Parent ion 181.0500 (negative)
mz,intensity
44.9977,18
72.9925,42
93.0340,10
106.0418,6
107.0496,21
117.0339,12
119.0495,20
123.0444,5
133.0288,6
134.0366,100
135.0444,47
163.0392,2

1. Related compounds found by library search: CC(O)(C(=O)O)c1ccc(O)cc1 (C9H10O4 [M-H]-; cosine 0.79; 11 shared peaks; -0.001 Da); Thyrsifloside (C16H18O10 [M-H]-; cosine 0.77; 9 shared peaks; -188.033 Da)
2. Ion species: [M-H]-
3. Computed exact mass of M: 182.0579
4. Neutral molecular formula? C9H10O4
5. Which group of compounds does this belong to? Phenylpropanoic acids
6. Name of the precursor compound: (+-)-3-(4-Hydroxyphenyl)lactic acid
7. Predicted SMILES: O=C(O)C(O)Cc1ccc(O)cc1
8. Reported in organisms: Homo sapiens
9. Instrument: Orbitrap ID-X
10. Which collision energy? 60% (normalized)
